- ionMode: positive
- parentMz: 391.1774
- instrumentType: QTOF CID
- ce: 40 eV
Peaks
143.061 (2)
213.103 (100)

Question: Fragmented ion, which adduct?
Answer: [M+H]+
Question: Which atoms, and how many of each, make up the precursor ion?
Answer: C22H23N4O3+
Question: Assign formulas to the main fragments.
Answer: 213.103 C13H13N2O+
Question: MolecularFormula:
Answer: C22H22N4O3
Question: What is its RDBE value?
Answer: 14
Question: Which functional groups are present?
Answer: amide, lactam, benzene ring, pyrazole
Question: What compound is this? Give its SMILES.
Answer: CC1Oc2ccc(NC(=O)c3cc(C(C)C)n(-c4ccccc4)n3)cc2NC1=O
